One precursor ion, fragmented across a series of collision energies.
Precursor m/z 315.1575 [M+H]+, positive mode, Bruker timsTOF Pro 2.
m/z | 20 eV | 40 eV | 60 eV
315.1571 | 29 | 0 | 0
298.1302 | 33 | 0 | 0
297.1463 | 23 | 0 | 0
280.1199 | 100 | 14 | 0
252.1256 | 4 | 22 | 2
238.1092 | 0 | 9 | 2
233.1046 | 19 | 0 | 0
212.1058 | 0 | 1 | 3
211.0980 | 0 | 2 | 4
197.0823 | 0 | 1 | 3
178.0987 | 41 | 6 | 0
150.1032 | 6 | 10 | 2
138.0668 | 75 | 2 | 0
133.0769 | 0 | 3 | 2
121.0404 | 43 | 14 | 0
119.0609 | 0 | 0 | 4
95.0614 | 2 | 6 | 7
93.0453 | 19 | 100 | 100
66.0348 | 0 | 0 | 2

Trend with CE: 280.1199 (C15H14N5O+) dominant early, 93.0453 (C5H5N2+) dominant late.
{"fragments": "298.1302 C15H16N5O2+; 297.1463 C15H17N6O+; 280.1199 C15H14N5O+; 252.1256 C14H14N5+; 233.1046 C11H13N4O2+; 178.0987 C9H12N3O+; 138.0668 C6H8N3O+; 121.0404 C6H5N2O+", "formula": "C15H18N6O2", "smiles": "Cn1nccc1C1NC(=O)CCC1NC(=O)c1cccc(N)n1"}
